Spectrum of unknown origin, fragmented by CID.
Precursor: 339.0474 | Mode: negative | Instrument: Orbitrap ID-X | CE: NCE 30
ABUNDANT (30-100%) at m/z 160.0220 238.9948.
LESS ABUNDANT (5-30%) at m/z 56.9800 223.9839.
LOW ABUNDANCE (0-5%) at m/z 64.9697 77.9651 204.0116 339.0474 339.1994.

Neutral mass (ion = [M-H]-): 339.0474 + 1.0073 = 340.0547 Da.
5 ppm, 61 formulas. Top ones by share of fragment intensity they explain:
C14H16N2O4S2 -1.4 ppm, 100%
C8H15F3N2O7S -1.6 ppm, 100%
C13H14FN4O2PS -3.6 ppm, 100%
Equal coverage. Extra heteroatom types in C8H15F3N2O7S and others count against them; C14H16N2O4S2 stands (-1.4 ppm, RDBE 8).
Interpreting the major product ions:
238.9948 C9H7N2O2S2-, loss of C5H8O2
223.9839 C9H6NO2S2-, loss of C5H9NO2
160.0220 C9H6NS-, loss of C5H9NO4S
64.9697 HO2S-, loss of C14H14N2O2S
Parts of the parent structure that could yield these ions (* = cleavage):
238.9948 *NS(=O)(=O)c1cnc(-c2ccccc2)s1
223.9839 *S(=O)(=O)c1cnc(-c2ccccc2)s1
160.0220 *c1cnc(-c2ccccc2)s1
Taken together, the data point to CC(C)C(NS(=O)(=O)c1cnc(-c2ccccc2)s1)C(=O)O (C14H16N2O4S2).
